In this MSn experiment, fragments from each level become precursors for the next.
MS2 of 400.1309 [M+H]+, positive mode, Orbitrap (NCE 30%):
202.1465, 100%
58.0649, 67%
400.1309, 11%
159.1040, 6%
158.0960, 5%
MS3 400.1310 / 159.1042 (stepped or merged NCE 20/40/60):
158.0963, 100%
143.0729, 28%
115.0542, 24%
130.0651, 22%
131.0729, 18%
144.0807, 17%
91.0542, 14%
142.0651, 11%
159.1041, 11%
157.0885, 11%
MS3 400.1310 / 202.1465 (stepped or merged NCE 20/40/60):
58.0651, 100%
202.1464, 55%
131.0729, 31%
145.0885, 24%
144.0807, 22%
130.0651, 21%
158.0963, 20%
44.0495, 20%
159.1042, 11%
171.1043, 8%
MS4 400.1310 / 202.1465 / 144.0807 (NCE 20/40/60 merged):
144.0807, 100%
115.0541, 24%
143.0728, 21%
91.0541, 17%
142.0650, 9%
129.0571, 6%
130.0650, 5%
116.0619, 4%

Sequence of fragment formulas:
C18H21F3N3O2S+, minus C7H8F3N2O2S gives C11H13N+
C18H21F3N3O2S+, minus C5H3F3NO2S gives C13H18N2+, minus C3H8N gives C10H10N+
Formula: C18H20F3N3O2S
Smiles: Cc1ccc2c(c1)C1CN(C)CCC1N2S(=O)(=O)c1c[nH]c(C(F)(F)F)c1
